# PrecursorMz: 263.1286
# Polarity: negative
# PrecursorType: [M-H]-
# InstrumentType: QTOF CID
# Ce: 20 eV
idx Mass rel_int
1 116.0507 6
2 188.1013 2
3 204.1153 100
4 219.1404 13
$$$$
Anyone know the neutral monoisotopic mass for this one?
264.1362
Determine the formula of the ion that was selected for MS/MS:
C15H19O4-
Propose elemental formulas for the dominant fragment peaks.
219.1404 C14H19O2-, 204.1153 C13H16O2-
Fragment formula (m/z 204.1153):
C13H16O2-
Neutral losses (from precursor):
CO2 (carbon dioxide) to 219.1404
What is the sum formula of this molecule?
C15H20O4
Double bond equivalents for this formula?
6
Annotated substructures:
carboxylic acid, methoxy, benzene ring
Structure, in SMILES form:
COc1ccc(C2(C(=O)O)CCCCC2)cc1OC
